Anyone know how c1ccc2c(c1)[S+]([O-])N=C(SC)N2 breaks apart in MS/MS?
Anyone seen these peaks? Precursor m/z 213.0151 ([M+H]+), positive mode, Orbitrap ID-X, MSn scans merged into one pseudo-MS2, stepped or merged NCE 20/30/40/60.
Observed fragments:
# Large, over 30%
134.048 140.016 165.012
# Medium, 5 to 30%
65.039 79.042 74.006 91.042 92.049
